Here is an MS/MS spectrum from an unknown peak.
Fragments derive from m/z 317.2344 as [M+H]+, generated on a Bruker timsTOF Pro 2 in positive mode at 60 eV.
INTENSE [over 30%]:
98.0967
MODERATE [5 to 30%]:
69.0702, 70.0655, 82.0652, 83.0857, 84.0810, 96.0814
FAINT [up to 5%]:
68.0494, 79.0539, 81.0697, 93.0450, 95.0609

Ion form [M+H]+; neutral M computed as 317.2344 - 1.0073 = 316.2271.
Mass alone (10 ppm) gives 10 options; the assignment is C18H28N4O, error +2.6 ppm, RDBE 7.
Explaining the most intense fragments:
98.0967 C6H12N+, loss of C12H17N3O
96.0814 C6H10N+, loss of C12H19N3O
95.0609 C5H7N2+, loss of C13H22N2O
84.0810 C5H10N+, loss of C13H19N3O
83.0857 C6H11+, loss of C12H18N4O
82.0652 C5H8N+, loss of C13H21N3O
81.0697 C6H9+, loss of C12H20N4O
70.0655 C4H8N+, loss of C14H21N3O
69.0702 C5H9+, loss of C13H20N4O
This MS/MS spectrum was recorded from O=C(CC1CCCC1)N(Cc1cncnc1)C1CCCNCC1, which has the formula C18H28N4O.
